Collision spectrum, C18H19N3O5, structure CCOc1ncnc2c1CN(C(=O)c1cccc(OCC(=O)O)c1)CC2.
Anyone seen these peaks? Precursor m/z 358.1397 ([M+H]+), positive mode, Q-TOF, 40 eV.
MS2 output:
│ M/Z │ Abundance [%] │
│ 80.0505 │ 14 │
│ 92.0507 │ 4 │
│ 107.0494 │ 2 │
│ 108.0452 │ 63 │
│ 109.0283 │ 6 │
│ 123.0562 │ 31 │
│ 135.0566 │ 14 │
│ 150.0568 │ 3 │
│ 151.0402 │ 15 │
│ 151.0881 │ 19 │
│ 163.0898 │ 4 │
│ 174.0147 │ 4 │
│ 179.0344 │ 100 │
│ 181.0378 │ 3 │
│ 196.0614 │ 3 │
